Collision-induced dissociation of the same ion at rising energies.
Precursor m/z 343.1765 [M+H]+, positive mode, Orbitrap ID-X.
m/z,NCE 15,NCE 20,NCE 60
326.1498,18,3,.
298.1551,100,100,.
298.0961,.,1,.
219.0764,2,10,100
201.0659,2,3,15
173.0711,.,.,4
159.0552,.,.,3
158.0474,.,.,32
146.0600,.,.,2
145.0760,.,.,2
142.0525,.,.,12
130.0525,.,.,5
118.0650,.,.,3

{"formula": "C18H22N4O3", "smiles": "COc1ccc(-n2ccc(C(=O)NC3(C(N)=O)CCCCC3)n2)cc1"}
